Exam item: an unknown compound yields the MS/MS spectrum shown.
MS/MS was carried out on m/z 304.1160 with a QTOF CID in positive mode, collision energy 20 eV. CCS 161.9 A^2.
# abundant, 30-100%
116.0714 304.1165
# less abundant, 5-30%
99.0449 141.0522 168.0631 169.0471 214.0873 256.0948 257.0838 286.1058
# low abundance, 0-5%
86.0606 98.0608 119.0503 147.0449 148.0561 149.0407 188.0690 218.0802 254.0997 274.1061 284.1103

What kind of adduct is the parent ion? [M+H]+
Which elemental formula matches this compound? C14H16F3NO3
What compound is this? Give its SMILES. O=C(NC(CO)c1ccccc1C(F)(F)F)C1(C)COC1
